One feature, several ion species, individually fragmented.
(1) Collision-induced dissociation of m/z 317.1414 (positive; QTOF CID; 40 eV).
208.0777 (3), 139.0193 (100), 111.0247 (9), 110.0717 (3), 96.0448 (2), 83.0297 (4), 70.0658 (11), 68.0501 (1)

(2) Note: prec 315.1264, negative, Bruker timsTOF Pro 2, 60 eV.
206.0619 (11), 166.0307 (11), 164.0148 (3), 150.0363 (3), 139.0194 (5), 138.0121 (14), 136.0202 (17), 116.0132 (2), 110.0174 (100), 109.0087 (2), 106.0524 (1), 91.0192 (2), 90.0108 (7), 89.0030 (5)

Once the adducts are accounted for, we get 316.1341 from 317.1414 as [M+H]+; 316.1337 from 315.1264 as [M-H]-.
Formula	C16H17FN4O2
Fragments	from the [M-H]- precursor, 206.0619 C11H9FNO2-, 166.0307 C8H5FNO2-, 150.0363 C8H5FNO-, 136.0202 C7H3FNO-, 89.0030 C6HO-
Smiles	O=C(c1ccc(O)c(F)c1)N1CCC(n2cc(C3CC3)nn2)C1
Name	4-[3-(4-cyclopropyl-1H-1,2,3-triazol-1-yl)pyrrolidine-1-carbonyl]-2-fluorophenol
